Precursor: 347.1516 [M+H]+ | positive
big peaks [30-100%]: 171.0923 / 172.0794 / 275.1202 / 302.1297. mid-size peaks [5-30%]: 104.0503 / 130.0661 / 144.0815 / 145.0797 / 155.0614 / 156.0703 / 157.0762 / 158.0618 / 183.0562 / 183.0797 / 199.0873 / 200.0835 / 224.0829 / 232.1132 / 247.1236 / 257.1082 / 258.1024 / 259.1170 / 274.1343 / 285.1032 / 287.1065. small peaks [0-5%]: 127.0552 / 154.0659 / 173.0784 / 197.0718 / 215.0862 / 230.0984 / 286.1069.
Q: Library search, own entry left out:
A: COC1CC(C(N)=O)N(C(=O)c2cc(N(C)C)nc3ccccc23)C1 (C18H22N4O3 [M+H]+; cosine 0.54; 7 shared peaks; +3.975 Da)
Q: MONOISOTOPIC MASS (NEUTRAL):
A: 346.1430
Q: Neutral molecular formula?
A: C20H18N4O2
Q: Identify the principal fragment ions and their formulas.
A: 302.1297 C19H16N3O+; 274.1343 C18H16N3+; 258.1024 C17H12N3+; 200.0835 C11H10N3O+; 158.0618 C10H8NO+; 157.0762 C10H9N2+; 156.0703 C10H8N2+; 104.0503 C7H6N+
Q: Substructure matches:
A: amide; benzene ring
Q: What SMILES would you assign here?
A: CC(NC(=O)c1cnnc(-c2ccccc2)c1)(C(N)=O)c1ccccc1
Q: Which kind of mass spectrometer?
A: Bruker timsTOF Pro 2
Q: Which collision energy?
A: 40 eV
Q: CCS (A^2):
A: 189.7
